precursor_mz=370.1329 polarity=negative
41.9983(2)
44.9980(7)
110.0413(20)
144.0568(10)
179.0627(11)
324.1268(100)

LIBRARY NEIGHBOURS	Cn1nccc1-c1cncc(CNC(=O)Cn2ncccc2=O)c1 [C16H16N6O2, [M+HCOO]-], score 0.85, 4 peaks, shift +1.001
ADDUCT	[M+HCOO]-
CANDIDATE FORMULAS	C17H16FN5O (+2.5 ppm), C15H21FN3O2P (-2.6 ppm), C9H20FN7O3S (+4.5 ppm); 20 CHNOPSFCl formulas within 5 ppm
FORMULA	C17H16FN5O
FRAGMENTS	324.1268 C17H15FN5O-; 179.0627 C9H8FN2O-; 110.0413 C6H5FN-
NEUTRAL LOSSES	CH2O2 (formic acid from the adduct) to 324.1268
SMILES	O=C(NCCn1ccc(-c2ccccn2)n1)Nc1ccc(F)cc1
INSTRUMENT	Orbitrap ID-X
COLLISION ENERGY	NCE 15
